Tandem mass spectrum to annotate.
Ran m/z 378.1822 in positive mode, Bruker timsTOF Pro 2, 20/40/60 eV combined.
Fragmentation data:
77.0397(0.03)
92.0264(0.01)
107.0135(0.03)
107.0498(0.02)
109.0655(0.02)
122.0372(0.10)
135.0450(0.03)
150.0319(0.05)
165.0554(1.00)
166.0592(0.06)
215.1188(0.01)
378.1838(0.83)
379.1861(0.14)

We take [M+H]+, so the intact neutral weighs 378.1822 - 1.0073 = 377.1749 Da.
Only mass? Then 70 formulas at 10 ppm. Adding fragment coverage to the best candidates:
C19H24FN3O4 -0.4 ppm, 91%
C15H23N9OS +0.8 ppm, 91%
C22H23N3O3 +2.6 ppm, 91%
C16H25F2N3O5 -3.5 ppm, 91%
Tied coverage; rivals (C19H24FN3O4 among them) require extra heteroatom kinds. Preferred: C22H23N3O3, +2.6 ppm, RDBE 13.
Major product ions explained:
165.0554 C9H9O3+, loss of C13H15N3
150.0319 C11H4N+, loss of C11H20N2O3
135.0450 C8H7O2+, loss of C14H17N3O; methylenedioxybenzyl or methoxybenzoyl
The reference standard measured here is N-(3-cyclopropyl-4-methyl-1-phenyl-1H-pyrazol-5-yl)-2,4-dimethoxybenzamide, C22H23N3O3, c1cc(OC)cc(OC)c1C(=O)Nc1c(C)c(C2CC2)nn1-c1ccccc1.
